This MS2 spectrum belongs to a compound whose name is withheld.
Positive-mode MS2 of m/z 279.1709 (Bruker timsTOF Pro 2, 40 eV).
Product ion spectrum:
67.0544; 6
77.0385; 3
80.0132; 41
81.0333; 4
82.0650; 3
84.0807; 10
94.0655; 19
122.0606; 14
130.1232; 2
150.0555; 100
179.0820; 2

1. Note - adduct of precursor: [M+H]+
2. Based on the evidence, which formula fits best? C15H22N2O3
3. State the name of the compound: 3-[3-(ethoxymethyl)pyrrolidine-1-carbonyl]-4,5,6,7-tetrahydro-2,1-benzoxazole
4. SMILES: CCOCC1CCN(C(=O)c2onc3c2CCCC3)C1
